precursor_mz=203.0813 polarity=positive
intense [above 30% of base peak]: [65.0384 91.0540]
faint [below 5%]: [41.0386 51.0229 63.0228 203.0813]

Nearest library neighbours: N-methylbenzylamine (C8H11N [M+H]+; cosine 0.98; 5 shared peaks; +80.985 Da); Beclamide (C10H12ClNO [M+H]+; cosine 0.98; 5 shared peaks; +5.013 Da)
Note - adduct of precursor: [M+H-H2O]+
Top-ranked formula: C11H12N2O3
Proposed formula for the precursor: C11H11N2O2+
What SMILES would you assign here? O=C(O)C1CC(=O)N(Cc2cccnc2)C1
Instrument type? Orbitrap ID-X, MSn scans merged into one pseudo-MS2
Collision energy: NCE 15/20/40/60 merged
